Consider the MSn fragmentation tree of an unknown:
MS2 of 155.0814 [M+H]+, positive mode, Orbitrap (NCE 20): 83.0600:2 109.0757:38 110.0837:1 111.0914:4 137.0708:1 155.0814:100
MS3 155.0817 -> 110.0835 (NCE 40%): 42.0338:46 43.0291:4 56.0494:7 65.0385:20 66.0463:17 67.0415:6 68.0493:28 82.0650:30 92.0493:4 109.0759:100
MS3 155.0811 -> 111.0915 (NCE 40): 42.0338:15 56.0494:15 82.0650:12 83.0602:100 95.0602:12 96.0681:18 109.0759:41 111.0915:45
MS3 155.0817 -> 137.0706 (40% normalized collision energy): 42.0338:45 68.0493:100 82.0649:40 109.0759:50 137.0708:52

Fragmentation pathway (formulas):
C7H11N2O2+ -(CHO2)-> C6H10N2+
C7H11N2O2+ -(CO2)-> C6H11N2+
C7H11N2O2+ -(H2O)-> C7H9N2O+
Q: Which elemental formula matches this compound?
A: C7H10N2O2
Q: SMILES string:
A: Cc1cc(CC(=O)O)n(C)n1
